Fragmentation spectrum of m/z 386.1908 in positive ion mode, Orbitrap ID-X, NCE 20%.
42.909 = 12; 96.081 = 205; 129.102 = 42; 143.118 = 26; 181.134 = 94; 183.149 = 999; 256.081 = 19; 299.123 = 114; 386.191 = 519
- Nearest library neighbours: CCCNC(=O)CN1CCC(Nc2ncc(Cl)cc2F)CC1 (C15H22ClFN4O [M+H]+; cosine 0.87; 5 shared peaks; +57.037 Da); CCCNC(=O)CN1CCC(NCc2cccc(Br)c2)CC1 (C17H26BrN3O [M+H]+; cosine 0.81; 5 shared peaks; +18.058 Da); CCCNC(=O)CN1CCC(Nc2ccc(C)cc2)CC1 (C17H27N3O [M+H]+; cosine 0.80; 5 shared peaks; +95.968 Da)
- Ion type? [M+H]+
- Which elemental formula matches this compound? C16H22F3N7O
- Structure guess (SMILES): CCCNC(=O)CN1CCC(Nc2cc(C(F)(F)F)nc3ncnn23)CC1
